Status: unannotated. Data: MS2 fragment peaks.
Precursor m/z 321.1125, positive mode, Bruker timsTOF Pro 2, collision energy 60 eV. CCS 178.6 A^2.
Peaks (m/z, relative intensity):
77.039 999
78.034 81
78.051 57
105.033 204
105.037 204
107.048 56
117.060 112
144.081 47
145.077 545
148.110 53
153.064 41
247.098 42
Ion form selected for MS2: [M+Na]+. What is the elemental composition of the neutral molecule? C16H15FN4O. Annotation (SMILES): O=C(NCc1ccn(-c2ccc(F)cc2)n1)c1cc[nH]c1C.
